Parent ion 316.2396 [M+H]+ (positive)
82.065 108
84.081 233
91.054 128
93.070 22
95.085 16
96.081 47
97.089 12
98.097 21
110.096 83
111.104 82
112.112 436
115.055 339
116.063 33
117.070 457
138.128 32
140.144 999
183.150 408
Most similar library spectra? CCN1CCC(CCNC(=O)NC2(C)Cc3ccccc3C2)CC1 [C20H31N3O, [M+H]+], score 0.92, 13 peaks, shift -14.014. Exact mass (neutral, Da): 315.2311. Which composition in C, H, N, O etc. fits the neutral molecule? C19H29N3O. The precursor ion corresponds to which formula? C19H30N3O+. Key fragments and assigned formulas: 183.150 C10H19N2O+; 140.144 C9H18N+; 117.070 C9H9+; 115.055 C9H7+; 112.112 C7H14N+; 91.054 C7H7+; 84.081 C5H10N+; 82.065 C5H8N+. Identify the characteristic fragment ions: 91.054 = benzyl/tropylium; 84.081 = tetrahydropyridinium (piperidine type). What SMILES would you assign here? CCN1CCC(CCNC(=O)NC2Cc3ccccc3C2)CC1. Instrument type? Bruker timsTOF Pro 2. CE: 60 eV. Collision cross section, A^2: 179.4.
